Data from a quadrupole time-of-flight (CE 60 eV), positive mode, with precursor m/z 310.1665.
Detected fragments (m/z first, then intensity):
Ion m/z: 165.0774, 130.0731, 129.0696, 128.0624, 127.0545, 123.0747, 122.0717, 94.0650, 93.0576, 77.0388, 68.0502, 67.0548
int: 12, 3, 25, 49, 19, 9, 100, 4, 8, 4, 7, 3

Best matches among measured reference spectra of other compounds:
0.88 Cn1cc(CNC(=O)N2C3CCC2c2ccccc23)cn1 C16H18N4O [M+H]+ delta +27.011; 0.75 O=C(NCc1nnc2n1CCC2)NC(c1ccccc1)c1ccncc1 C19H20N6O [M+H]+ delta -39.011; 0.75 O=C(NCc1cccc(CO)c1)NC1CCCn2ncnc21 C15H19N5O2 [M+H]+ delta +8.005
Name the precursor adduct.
[M+H]+
Calc. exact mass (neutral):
309.1590
What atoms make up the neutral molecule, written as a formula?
C17H19N5O
Diagnostic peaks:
77.0388 = phenyl
Assigned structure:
O=C(NCc1nnc2n1CCC2)N1CC=C(c2ccccc2)C1
